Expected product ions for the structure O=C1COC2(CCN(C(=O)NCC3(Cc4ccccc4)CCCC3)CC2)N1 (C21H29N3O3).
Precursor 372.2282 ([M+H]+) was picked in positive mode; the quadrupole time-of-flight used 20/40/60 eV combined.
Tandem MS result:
big peaks (30-100%)	70.066 [C4H8N+] / 82.065 [C5H8N+] / 91.055 [C7H7+] / 128.071 [C6H10NO2+] / 157.098 [C7H13N2O2+] / 372.228 [C21H30N3O3+]
mid-size peaks (5-30%)	125.071 [C6H9N2O+] / 140.071 [C7H10NO2+] / 183.077 [C8H11N2O3+] / 233.165 [C14H21N2O+] / 245.164 [C15H21N2O+]
small peaks (0-5%)	99.055 [C4H7N2O+] / 99.092 [C5H11N2+] / 105.070 [C8H9+] / 190.159 [C13H20N+] / 200.104 [C8H14N3O3+]
